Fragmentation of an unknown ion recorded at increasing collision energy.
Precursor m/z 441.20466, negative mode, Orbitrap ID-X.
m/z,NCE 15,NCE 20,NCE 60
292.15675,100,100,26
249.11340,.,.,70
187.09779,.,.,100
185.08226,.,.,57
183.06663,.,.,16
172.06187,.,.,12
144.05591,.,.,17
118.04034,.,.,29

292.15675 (C17H18N5-) rules the low-energy spectrum, and 187.09779 (C10H11N4-) rules the high-energy one.
Ionized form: [M-H]-. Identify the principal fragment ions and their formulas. 292.15675 C17H18N5-, 249.11340 C15H13N4-, 187.09779 C10H11N4-, 185.08226 C10H9N4-, 183.06663 C10H7N4-, 144.05591 C8H6N3-, 118.04034 C6H4N3-. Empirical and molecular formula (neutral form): C25H26N6O2. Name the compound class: Benzenoids / Benzene and substituted derivatives. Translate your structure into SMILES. COc1ccc(NC(=O)N2CCC3(C2)Nc2cccnc2N=C3NCc2ccccc2)cc1.
